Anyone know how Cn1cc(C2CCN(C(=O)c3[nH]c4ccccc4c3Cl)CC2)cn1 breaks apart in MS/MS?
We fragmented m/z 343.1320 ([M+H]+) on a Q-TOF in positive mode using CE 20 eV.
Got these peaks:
166.1345, 100 (C9H16N3+)
178.0061, 24 (C9H5ClNO+)
192.1139, 7 (C10H14N3O+)
343.1325, 55 (C18H20ClN4O+)
